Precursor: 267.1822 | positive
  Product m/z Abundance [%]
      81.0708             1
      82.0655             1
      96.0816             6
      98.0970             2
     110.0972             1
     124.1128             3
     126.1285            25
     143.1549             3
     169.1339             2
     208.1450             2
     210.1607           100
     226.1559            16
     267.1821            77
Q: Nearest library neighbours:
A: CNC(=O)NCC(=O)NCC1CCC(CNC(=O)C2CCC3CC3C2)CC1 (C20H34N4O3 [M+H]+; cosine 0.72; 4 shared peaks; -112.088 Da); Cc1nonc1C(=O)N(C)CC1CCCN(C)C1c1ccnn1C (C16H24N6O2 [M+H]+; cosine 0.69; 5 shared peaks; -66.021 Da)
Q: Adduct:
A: [M+H]+
Q: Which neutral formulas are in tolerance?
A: C13H22N4O2 (+2.4 ppm), C11H27N2O3P (-3.8 ppm), C8H23ClN8 (+5.6 ppm), C12H26O6 (+7.5 ppm); 6 CHNOPSFCl formulas within 10 ppm
Q: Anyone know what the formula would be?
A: C13H22N4O2
Q: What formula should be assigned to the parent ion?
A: C13H23N4O2+
Q: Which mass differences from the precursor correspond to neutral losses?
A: C2H3N (acetonitrile) to 226.1559
Q: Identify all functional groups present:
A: amide; tertiary amine; pyrrolidine
Q: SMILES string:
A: CCN1CC(NC(=O)Cc2nonc2C)C(C)(C)C1
Q: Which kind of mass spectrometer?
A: Bruker timsTOF Pro 2
Q: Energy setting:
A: 20/40/60 eV combined
Q: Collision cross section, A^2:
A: 163.9
